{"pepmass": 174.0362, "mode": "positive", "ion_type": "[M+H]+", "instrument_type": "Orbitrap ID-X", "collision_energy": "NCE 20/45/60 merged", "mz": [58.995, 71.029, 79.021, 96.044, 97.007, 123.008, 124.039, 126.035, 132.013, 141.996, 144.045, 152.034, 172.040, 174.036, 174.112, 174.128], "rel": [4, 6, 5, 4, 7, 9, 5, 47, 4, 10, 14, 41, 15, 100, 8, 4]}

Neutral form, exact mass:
173.0288
Molecular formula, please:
C7H5F2NO2
Composition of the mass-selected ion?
C7H6F2NO2+
Annotate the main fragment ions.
126.035 C6H5FNO+, 124.039 C6H6NO2+, 96.044 C5H6NO+
Annotation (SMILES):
O=C(O)c1ccc(C(F)F)nc1
Substance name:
6-(DIFLUOROMETHYL)NICOTINIC ACID
